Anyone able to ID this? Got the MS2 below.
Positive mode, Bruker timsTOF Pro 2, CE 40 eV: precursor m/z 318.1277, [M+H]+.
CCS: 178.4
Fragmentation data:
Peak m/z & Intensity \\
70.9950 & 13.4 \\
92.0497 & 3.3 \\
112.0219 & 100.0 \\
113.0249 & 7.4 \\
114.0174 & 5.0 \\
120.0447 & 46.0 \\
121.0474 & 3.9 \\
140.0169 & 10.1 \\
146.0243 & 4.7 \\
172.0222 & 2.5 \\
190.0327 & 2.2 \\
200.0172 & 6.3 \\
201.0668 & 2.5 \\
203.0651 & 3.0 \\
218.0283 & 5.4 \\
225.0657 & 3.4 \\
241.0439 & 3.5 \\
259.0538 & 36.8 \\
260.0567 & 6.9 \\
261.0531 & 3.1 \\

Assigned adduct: [M+H]+. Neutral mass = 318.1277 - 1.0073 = 317.1204 Da.
At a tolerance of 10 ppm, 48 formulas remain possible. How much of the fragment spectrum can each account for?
C13H20FN3O3S -1.6 ppm, 65%
C16H19N3O2S +2.0 ppm, 86%
C9H16FN9OS +6.8 ppm, 72%
Preferred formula C16H19N3O2S -- +2.0 ppm, RDBE 9, strongest fragment support.
Key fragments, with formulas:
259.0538 C13H11N2O2S+, loss of C3H9N
200.0172 C11H6NOS+, loss of C5H14N2O
140.0169 C6H6NOS+, loss of C10H14N2O
120.0447 C7H6NO+, loss of C9H14N2OS
112.0219 C5H6NS+, loss of C11H14N2O2
So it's CCCNC(=O)c1ccccc1NC(=O)Cc1csc(C)n1, which fits C16H19N3O2S.
